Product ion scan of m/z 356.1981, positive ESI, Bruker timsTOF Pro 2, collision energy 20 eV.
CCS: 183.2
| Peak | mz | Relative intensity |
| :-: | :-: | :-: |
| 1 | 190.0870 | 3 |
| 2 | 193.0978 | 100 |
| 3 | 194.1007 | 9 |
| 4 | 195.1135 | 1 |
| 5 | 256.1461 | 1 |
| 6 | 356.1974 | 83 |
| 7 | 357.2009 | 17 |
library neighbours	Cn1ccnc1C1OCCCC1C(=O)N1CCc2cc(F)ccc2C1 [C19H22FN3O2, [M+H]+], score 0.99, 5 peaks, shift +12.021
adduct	[M+H]+
neutral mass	355.1896
formula	C20H25N3O3
smiles	C1Cc2c(cccc2OC)CN1C(=O)C1CCCOC1c1nccn1C
